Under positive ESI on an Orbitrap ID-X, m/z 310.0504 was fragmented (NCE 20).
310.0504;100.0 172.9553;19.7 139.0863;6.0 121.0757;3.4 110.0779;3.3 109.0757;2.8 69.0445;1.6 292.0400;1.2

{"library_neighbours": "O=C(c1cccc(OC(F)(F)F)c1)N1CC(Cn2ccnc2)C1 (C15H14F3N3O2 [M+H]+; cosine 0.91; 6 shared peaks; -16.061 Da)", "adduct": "[M+H]+", "neutral_mass": "309.0436", "formula": "C14H13Cl2N3O", "precursor_ion": "C14H14Cl2N3O+", "fragments": "172.9553 C7H3Cl2O+, 121.0757 C7H9N2+", "groups": "amide, benzene ring, imidazole, aryl chloride", "smiles": "O=C(c1ccc(Cl)cc1Cl)N1CC(Cn2ccnc2)C1"}
